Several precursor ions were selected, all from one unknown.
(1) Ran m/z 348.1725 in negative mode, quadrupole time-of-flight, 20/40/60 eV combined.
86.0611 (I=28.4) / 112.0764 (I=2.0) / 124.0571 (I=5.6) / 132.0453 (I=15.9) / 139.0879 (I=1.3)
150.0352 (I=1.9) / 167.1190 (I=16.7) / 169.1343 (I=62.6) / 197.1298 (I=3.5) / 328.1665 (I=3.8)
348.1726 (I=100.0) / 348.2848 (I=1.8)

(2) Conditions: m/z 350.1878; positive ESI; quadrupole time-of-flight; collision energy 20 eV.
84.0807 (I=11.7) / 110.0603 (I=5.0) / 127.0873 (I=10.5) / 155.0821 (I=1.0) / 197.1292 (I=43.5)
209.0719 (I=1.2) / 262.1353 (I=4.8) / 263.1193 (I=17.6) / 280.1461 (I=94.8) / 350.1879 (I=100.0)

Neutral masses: 349.1798 from 348.1725 as [M-H]-; 349.1805 from 350.1878 as [M+H]+.
Formula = C18H24FN3O3
Fragments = from the [M+H]+ precursor, 280.1461 C14H19FN3O2+; 263.1193 C14H16FN2O2+; 127.0873 C6H11N2O+; 110.0603 C6H8NO+; 84.0807 C5H10N+
Smiles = Cc1ccc(F)c(NC(=O)C(=O)N2CCCC(NC(=O)C(C)C)C2)c1
